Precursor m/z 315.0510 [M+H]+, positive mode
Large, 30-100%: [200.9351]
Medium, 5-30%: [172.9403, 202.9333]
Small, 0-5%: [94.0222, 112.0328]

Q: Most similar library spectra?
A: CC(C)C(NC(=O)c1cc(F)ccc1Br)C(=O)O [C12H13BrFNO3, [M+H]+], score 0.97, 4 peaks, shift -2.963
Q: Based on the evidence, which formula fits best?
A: C13H16BrFN2O
Q: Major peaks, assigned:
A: 200.9351 C7H3BrFO+, 172.9403 C6H3BrF+
Q: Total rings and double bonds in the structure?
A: 6
Q: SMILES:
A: NCC1CCN(C(=O)c2cc(F)ccc2Br)CC1
Q: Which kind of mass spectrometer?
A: Bruker timsTOF Pro 2
Q: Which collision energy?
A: 40 eV
Q: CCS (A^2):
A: 159.2
